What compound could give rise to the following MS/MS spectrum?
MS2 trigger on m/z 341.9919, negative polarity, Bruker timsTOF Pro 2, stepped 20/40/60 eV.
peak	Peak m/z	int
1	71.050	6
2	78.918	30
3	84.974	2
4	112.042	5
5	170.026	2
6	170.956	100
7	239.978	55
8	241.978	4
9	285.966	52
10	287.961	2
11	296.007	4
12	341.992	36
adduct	[M-H]-
formula	C12H14BrN3O2S
name	N-(5-bromopyridin-2-yl)-3-propanoyl-1,3-thiazolidine-4-carboxamide
smiles	CCC(=O)N1CSCC1C(=O)Nc1ccc(Br)cn1
